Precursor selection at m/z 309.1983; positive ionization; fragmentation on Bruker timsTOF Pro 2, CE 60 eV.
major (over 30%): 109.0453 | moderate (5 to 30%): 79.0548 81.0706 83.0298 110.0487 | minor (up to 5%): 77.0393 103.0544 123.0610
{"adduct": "[M+H]+", "diagnostic_ions": "109.0453 = fluorobenzyl", "formula": "C17H25FN2O2", "rdbe": "6", "groups": "urea; benzene ring; aryl fluoride", "smiles": "CC1CC(NC(=O)NCC(C)(C)c2cccc(F)c2)CCO1"}
